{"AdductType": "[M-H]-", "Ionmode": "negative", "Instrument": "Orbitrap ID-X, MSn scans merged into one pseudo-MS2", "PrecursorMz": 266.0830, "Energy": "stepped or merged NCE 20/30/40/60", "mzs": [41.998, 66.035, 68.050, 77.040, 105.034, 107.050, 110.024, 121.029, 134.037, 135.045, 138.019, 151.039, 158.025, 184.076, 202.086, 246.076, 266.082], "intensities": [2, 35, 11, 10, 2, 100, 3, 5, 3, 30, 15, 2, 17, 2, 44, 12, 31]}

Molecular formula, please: C13H14FNO4. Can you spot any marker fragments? 41.998 = cyanate. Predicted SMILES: O=C(O)C1CC(F)CN1C(=O)OCc1ccccc1.
